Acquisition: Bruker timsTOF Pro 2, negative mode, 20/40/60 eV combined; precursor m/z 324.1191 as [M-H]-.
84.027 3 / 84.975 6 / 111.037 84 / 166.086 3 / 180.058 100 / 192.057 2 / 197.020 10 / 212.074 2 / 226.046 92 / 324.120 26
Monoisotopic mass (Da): 325.1260. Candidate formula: C15H20FN3O2S. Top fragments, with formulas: 226.046 C9H9FN3OS-; 197.020 C8H6FN2OS-; 180.058 C8H7FN3O-; 111.037 C5H4FN2-; 84.975 C3HOS-. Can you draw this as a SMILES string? N(C(=O)C1CSCN1C(=O)CC(C)(C)C)c1ccc(F)cn1.
